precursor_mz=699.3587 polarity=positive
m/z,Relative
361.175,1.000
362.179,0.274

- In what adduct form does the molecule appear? [2M+Na]+
- Chemical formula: C18H22N6O
- Fragmentation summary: 361.175 C18H22N6NaO+
- Instrument: Bruker timsTOF Pro 2
- Collision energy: 20 eV
- Collision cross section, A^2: 251.8
